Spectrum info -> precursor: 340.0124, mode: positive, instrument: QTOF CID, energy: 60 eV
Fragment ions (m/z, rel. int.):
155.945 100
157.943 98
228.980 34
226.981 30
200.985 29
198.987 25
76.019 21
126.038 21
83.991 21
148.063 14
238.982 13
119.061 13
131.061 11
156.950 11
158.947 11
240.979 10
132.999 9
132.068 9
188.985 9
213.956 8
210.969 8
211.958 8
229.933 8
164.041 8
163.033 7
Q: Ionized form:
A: [M+H]+
Q: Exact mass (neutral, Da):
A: 339.0041
Q: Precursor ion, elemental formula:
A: C13H15BrN3OS+
Q: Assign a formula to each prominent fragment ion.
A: 155.945 C5H3BrN+; 126.038 C6H8NS+; 119.061 C7H7N2+; 83.991 C3H2NS+; 76.019 C5H2N+
Q: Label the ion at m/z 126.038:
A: C6H8NS+
Q: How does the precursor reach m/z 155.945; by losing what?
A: C8H12N2OS
Q: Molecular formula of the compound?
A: C13H14BrN3OS
Q: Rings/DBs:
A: 8
Q: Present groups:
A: amide, pyridine, thiazole, aryl bromide
Q: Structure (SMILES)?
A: c1nc(N(C)C(=O)c2cnc(C(C)C)s2)ccc1Br
